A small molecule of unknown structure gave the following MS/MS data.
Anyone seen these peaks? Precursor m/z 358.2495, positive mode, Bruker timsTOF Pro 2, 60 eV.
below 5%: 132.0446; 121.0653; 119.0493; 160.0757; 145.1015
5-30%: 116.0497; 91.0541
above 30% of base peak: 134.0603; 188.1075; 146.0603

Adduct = [M+H]+
Neutral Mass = 357.2416
Precursor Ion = C21H32N3O2+
Formula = C21H31N3O2
Smiles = CCN(CC)C1CCN(C(=O)C(C(C)C)N2Cc3ccccc3C2=O)C1
